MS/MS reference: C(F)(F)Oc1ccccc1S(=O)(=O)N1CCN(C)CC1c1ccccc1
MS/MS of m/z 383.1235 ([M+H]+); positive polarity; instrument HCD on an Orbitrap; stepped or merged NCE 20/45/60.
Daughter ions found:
- tall (30-100%): 134.0961 [C9H12N+],146.0961 [C10H12N+],383.1230 [C18H21F2N2O3S+]
- medium (5-30%): 54.0335 [C3H4N+],74.0396,91.0538 [C7H7+],111.0237,113.0394,115.0351 [C6H5F2+],119.0726 [C8H9N+],123.0349,131.0727 [C9H9N+],133.0883 [C9H11N+],140.0265,144.0805 [C10H10N+],156.9951 [C6H5O3S+],160.1119 [C11H14N+],176.1308 [C11H16N2+],177.0015,183.0110 [C8H7O3S+]
